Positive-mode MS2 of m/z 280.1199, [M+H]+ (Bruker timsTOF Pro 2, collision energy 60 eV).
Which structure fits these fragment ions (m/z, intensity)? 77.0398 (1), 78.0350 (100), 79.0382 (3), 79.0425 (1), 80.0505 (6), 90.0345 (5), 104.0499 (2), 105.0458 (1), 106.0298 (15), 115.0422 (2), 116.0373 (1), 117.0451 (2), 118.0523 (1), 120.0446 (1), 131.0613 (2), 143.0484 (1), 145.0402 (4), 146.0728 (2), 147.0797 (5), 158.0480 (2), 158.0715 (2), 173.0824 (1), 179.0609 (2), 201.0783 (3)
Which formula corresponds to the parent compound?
C15H13N5O
Name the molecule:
N-[3-(1-methyl-1H-1,2,4-triazol-3-yl)phenyl]pyridine-3-carboxamide
Suggested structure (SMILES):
Cn1cnc(-c2cccc(NC(=O)c3cccnc3)c2)n1
